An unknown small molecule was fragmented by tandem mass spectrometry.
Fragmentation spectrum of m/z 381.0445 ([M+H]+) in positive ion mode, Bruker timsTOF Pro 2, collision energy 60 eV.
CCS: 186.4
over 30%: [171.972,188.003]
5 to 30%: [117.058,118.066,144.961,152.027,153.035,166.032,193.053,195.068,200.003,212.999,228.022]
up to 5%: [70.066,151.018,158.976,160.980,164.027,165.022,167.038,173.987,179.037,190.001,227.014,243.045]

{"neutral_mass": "380.0364", "formula": "C14H18Cl2N2O4S", "smiles": "N1(c2ccc(Cl)cc2Cl)CCN(CCS(=O)(=O)CC(=O)O)CC1", "name": "2-{2-[4-(2,4-dichlorophenyl)piperazin-1-yl]ethanesulfonyl}acetic acid"}
